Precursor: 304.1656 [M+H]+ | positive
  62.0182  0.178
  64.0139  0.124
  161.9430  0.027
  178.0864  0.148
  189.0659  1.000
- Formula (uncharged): C16H21N3O3
- Main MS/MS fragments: 189.0659 C10H9N2O2+; 178.0864 C10H12NO2+
- Proposed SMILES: CC1CCOCCN1C(=O)c1ccc(N2CCNC2=O)cc1
- Which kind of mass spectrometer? Orbitrap ID-X
- Energy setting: 30% (normalized)
